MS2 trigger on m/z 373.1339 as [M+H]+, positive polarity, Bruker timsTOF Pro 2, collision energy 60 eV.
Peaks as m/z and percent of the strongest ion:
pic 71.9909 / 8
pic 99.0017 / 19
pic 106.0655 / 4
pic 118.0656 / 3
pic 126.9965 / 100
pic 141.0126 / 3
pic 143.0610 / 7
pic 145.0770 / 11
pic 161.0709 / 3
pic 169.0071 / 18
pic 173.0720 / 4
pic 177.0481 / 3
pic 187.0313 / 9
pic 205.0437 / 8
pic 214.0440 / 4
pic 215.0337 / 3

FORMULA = C18H20N4O3S
GROUPS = amide; benzene ring; thiazole
SMILES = CC(=O)Nc1nc(C(=O)Nc2cc(C(=O)NCC3CC3)ccc2C)cs1
